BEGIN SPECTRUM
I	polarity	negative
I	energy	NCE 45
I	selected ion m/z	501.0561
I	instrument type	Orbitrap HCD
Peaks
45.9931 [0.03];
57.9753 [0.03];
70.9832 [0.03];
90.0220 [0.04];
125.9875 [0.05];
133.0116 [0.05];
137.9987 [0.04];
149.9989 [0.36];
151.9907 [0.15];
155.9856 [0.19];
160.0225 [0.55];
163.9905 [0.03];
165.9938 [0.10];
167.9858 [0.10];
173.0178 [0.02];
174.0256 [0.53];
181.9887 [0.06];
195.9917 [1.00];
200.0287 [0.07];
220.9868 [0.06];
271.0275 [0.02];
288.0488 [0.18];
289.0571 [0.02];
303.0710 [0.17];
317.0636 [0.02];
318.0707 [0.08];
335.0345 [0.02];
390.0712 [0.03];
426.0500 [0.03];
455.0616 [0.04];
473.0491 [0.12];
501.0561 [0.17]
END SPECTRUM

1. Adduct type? [M-H]-
2. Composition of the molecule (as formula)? C24H15ClN6O3S
3. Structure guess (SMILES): O=c1c(N=Nc2ccc(Cl)c([N+](=O)[O-])c2)c(-c2ccccc2)[nH]n1-c1nc(-c2ccccc2)cs1
